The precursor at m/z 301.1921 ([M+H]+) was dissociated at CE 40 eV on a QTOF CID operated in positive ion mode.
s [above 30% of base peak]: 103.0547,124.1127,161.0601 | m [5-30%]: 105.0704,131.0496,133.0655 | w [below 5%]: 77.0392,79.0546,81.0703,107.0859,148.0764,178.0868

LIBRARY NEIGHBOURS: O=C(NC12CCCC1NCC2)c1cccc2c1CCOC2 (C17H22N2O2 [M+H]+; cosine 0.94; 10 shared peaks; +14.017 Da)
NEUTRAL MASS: 300.1838
CANDIDATE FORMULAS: C13H27F3N2S (+0.4 ppm), C10H26ClFN6O (+2.5 ppm), C18H24N2O2 (+3.5 ppm), C12H26F2N2O4 (-4.1 ppm), C13H22F2N6 (-8.6 ppm); 19 CHNOPSFCl formulas within 10 ppm
FORMULA: C18H24N2O2
DIAGNOSTIC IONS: 77.0392 = phenyl
RDBE: 8
GROUPS: amide; primary amine; benzene ring
SMILES: NC1CC12CCC(NC(=O)c1cccc3c1CCOC3)CC2
